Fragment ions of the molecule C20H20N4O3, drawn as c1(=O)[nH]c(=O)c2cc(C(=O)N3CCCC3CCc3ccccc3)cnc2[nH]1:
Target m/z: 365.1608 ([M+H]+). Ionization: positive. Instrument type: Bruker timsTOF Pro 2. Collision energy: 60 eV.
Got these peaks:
| m/z | rel. int. | ion |
|---|---|---|
| 79.029 | 10 |  |
| 91.055 | 36 | C7H7+ |
| 115.055 | 4 | C9H7+ |
| 117.070 | 9 | C9H9+ |
| 119.025 | 9 |  |
| 147.020 | 100 | C7H3N2O2+ |
| 162.031 | 7 | C7H4N3O2+ |
| 190.026 | 55 | C8H4N3O3+ |
